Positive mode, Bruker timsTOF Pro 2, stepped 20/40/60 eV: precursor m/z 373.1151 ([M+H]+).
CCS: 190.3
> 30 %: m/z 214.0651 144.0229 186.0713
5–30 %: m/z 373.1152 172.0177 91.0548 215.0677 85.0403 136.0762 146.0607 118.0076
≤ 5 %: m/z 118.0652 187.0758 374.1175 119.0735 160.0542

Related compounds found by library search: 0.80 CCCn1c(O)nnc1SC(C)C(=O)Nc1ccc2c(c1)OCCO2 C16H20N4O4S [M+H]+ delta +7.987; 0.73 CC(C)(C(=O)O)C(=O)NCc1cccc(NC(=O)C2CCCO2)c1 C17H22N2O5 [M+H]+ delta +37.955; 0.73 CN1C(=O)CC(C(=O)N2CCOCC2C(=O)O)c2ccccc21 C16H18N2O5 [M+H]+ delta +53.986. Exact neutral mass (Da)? 372.1068. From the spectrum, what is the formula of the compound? C15H18F2N4O3S. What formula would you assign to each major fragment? 172.0177 C5H6N3O2S+, 144.0229 C4H6N3OS+, 136.0762 C8H10NO+. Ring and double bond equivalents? 8. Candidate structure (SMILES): CCCn1c(O)nnc1SC(C)C(=O)Nc1ccc(OC(F)F)cc1.
